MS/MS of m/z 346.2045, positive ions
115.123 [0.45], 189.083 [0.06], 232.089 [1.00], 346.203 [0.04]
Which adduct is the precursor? [M+H]+. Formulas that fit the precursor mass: C10H26ClF2N9 (+1.3 ppm), C18H24FN5O (+2.1 ppm), C18H29F2NOS (+9.9 ppm); 27 CHNOPSFCl formulas within 10 ppm. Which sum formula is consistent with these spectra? C18H24FN5O. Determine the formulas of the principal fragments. 232.089 C12H11FN3O+; 189.083 C11H10FN2+; 115.123 C6H15N2+. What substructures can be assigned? tertiary amine, urea, benzene ring, imidazole, aryl fluoride. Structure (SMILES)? n1ccn(C)c1C(NC(=O)N1CCCN(C)CC1)c1ccccc1F. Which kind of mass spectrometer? Bruker timsTOF Pro 2. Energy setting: 20 eV. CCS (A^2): 175.5.
